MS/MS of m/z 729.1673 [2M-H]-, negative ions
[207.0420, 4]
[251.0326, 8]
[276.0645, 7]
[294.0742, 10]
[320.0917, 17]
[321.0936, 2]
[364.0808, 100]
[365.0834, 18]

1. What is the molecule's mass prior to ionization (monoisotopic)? 365.0875
2. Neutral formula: C18H14F3NO4
3. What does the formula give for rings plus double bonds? 11
4. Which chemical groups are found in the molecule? carboxylic acid; amide; benzene ring; morpholine; aryl fluoride
5. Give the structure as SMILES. O=C(O)C1CN(C(=O)c2ccc(-c3cc(F)c(F)c(F)c3)cc2)CCO1
6. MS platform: Bruker timsTOF Pro 2
7. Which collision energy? 60 eV
8. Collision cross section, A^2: 247.9
